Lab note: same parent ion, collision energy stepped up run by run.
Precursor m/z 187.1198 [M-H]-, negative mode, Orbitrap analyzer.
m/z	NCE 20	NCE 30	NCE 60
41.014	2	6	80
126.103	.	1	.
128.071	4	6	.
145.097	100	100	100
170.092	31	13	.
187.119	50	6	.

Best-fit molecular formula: C7H16N4O2
Into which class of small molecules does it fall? Organic acids and derivatives > Carboxylic acids and derivatives > Amino acids, peptides, and analogues
Structure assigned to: L-Homoarginine
Annotated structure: NC(N)=NCCCCC(N)C(=O)O
